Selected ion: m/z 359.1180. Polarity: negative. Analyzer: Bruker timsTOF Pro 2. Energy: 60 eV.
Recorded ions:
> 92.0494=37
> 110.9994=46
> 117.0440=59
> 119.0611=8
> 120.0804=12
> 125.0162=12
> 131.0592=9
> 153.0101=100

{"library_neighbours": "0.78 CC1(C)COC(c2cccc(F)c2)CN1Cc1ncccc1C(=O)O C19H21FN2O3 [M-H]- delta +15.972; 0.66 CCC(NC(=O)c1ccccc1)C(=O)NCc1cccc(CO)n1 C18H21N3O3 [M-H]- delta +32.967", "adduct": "[M-H]-", "neutral_mass": "360.1241", "formula": "C19H21ClN2O3", "smiles": "CC1(C)COC(c2cccc(Cl)c2)CN1Cc1ncccc1C(=O)O"}
